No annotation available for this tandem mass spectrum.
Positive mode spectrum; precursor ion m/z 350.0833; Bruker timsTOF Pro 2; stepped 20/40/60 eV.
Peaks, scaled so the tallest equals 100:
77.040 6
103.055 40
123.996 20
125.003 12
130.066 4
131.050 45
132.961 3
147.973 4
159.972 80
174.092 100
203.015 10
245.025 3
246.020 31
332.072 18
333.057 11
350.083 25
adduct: [M+H]+
formula: C17H17Cl2N3O
smiles: O=C1CC(c2ccccc2)N(Cc2ncc(Cl)cc2Cl)CCN1
name: 1-[(3,5-dichloropyridin-2-yl)methyl]-7-phenyl-1,4-diazepan-5-one
